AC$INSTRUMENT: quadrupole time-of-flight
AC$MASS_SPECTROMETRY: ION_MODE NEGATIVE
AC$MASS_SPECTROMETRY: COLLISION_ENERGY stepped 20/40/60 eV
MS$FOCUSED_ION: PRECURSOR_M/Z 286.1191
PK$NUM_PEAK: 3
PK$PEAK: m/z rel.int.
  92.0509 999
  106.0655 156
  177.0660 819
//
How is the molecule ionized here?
[M-H]-
Anyone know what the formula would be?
C15H17N3O3
Canonical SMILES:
Cc1noc(C)c1CN(C)C(=O)C(=O)Nc1ccccc1
What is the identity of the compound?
N-[(3,5-dimethyl-1,2-oxazol-4-yl)methyl]-N-methyl-N'-phenylethanediamide
